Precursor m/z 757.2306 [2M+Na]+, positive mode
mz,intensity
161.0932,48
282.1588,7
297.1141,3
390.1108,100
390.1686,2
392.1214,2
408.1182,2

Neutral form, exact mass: 367.1202
Elemental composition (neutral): C16H21N3O5S
Compound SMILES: CCOc1ccc(S(=O)(=O)Nc2cc(C)n(C(C)C)n2)cc1C(=O)O
Instrument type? Bruker timsTOF Pro 2
Energy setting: 60 eV
Collision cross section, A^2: 264.7
